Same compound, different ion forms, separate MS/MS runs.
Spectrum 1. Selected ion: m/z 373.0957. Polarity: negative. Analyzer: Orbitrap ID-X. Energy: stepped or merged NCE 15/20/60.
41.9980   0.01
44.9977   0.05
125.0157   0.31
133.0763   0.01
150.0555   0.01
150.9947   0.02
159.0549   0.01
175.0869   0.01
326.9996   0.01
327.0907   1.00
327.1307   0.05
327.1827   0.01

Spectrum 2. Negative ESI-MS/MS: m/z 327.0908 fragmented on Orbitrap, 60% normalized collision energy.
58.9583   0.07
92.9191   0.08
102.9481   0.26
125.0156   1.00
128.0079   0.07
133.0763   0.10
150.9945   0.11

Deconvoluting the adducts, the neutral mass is 328.0975 from 373.0957 as [M+HCOO]-; 328.0981 from 327.0908 as [M-H]-.
{"formula": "C18H17ClN2O2", "smiles": "CC(=O)N1CCc2ccc(NC(=O)Cc3ccc(Cl)cc3)cc21"}
